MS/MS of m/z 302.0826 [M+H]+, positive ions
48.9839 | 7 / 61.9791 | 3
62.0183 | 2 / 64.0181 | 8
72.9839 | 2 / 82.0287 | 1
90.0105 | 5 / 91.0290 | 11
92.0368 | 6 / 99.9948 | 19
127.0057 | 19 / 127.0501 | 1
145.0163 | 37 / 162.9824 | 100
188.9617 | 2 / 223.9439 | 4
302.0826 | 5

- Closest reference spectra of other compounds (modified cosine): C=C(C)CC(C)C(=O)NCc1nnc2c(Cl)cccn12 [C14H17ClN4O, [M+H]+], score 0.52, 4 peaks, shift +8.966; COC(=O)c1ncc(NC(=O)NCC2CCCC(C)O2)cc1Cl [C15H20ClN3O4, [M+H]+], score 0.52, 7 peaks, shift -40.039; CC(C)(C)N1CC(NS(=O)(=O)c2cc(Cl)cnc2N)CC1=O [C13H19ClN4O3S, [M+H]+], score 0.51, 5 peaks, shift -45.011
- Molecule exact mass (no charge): 301.0749
- What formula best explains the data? C13H17Cl2N3O
- What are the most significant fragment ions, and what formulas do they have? 162.9824 C5H5Cl2N2+, 127.0057 C5H4ClN2+, 92.0368 C5H4N2+, 91.0290 C5H3N2+, 64.0181 C4H2N+
- Structure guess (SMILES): O=C(Nc1cc(Cl)nc(Cl)c1)NC1CCCCCC1
- Instrument: Orbitrap ID-X, MSn scans merged into one pseudo-MS2
- CE: merged NCE 20/30/40/60
